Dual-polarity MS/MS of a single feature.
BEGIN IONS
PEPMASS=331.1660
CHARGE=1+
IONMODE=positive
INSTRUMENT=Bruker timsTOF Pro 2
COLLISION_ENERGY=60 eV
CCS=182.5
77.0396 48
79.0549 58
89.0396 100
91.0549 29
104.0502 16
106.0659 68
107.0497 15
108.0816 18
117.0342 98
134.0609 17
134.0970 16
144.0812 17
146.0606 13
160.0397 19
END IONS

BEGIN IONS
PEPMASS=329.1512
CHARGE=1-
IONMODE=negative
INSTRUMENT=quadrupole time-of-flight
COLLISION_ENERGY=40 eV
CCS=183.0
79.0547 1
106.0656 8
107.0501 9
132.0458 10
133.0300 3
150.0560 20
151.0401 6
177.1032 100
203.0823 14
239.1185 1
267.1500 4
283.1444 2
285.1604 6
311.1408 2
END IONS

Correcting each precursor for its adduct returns 330.1587 from 331.1660 as [M+H]+, 330.1585 from 329.1512 as [M-H]-.
formula	C18H22N2O4
fragments	from the [M-H]- precursor, 203.0823 C11H11N2O2-; 177.1032 C10H13N2O-; 150.0560 C8H8NO2-; 132.0458 C8H6NO-; 107.0501 C7H7O-
name	6-{[5-(ethylcarbamoyl)-2-methylphenyl]carbamoyl}cyclohex-3-ene-1-carboxylic acid
smiles	CCNC(=O)c1ccc(C)c(NC(=O)C2CC=CCC2C(=O)O)c1
